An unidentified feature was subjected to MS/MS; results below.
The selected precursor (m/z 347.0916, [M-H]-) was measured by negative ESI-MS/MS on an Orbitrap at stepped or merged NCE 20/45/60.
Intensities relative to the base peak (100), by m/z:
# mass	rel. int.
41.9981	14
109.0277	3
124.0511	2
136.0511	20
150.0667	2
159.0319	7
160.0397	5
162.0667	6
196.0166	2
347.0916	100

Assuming [M-H]-, subtracting the adduct gives 347.0916 + 1.0073 = 348.0989 Da for the neutral.
53 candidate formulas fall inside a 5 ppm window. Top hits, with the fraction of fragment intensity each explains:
C16H17ClN4O3 -0.1 ppm, 100%
C15H17N4O4P +0.4 ppm, 100%
C11H14F2N6O5 -1.4 ppm, 100%
Spectrum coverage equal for C16H17ClN4O3 and C15H17N4O4P. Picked C16H17ClN4O3, -0.1 ppm, RDBE 10.
Main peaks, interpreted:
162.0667 C8H8N3O-, loss of C8H8ClNO2
160.0397 C9H6NO2-, loss of C7H10ClN3O
136.0511 C6H6N3O-, loss of C10H10ClNO2
41.9981 CNO-, loss of C15H16ClN3O2; cyanate
The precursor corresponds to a C16H17ClN4O3 species with structure c1(N2CCN(C(=O)c3cc(O)ccc3Cl)CC2)cc(OC)ncn1.
